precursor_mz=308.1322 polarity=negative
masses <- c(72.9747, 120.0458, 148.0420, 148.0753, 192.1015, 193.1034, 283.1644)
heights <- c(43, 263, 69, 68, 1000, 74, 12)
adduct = [M-H]-
formula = C16H23NO3S
name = 2-(cyclopentanesulfinyl)-N-[(3-ethoxyphenyl)methyl]acetamide
smiles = CCOc1cccc(CNC(=O)CS(=O)C2CCCC2)c1
instrument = Bruker timsTOF Pro 2
collision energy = 20/40/60 eV combined
ccs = 176.8
